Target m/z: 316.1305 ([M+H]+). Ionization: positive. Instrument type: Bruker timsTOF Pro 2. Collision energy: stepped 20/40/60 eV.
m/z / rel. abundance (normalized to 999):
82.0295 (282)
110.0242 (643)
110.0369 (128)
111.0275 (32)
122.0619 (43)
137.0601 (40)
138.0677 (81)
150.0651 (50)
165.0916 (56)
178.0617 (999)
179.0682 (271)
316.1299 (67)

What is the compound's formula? C16H17N3O4. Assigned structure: CCOc1ccc(OC(C)c2nnc(-c3ocnc3C)o2)cc1.
